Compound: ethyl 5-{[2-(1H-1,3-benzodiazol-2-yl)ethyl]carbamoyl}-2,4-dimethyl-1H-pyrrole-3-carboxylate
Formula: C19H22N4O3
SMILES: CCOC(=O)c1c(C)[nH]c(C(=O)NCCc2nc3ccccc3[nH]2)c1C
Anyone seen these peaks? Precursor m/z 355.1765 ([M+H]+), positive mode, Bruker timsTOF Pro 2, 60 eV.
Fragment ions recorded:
strong (>30%): 133.077 [C8H9N2+] 145.077 [C9H9N2+] 166.051 [C8H8NO3+]
medium (5-30%): 92.050 [C6H6N+] 120.045 [C7H6NO+] 132.069 [C8H8N2+] 148.040 [C8H6NO2+] 162.103 [C9H12N3+]
weak (<5%): 65.039 94.066 [C6H8N+] 119.061 [C7H7N2+] 122.060 [C7H8NO+] 188.082 [C10H10N3O+] 194.082 [C10H12NO3+]
CCS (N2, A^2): 194.2
